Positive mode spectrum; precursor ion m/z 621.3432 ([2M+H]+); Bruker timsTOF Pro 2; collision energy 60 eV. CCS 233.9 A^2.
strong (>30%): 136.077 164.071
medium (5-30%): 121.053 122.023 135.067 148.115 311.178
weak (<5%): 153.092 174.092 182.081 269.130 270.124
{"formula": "C19H22N2O2", "precursor_ion": "C38H45N4O4+", "name": "5,6-dimethyl-1-(3-propoxypyridine-2-carbonyl)-2,3-dihydro-1H-indole", "smiles": "C(=O)(c1ncccc1OCCC)N1CCc2cc(C)c(C)cc21"}
